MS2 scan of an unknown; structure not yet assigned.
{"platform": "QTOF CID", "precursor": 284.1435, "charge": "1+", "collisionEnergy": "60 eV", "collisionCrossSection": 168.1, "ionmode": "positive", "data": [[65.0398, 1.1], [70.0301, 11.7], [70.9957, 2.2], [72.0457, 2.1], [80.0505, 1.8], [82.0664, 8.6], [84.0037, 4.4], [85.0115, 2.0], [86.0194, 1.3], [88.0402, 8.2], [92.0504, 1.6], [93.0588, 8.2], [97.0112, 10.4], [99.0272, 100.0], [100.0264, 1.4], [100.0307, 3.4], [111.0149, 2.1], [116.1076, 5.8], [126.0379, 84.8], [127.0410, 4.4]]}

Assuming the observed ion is [M+H]+, M is 284.1435 - 1.0073 = 283.1362 Da.
formula_candidates=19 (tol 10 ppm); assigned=C13H21N3O2S; error=+2.7 ppm; rdbe=5
Fragment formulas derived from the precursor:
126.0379 C6H8NS+, loss of C7H14N2O2
97.0112 C5H5S+, loss of C8H17N3O2
93.0588 C6H7N+, loss of C7H15N2O2S
82.0664 C5H8N+, loss of C8H14N2O2S
70.0301 C3H4NO+, loss of C10H18N2OS
Substructures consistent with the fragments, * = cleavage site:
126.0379 *Cc1ncc(CC)s1
Answer: C13H21N3O2S, CCc1cnc(CNC(=O)N2CCOCC2CC)s1
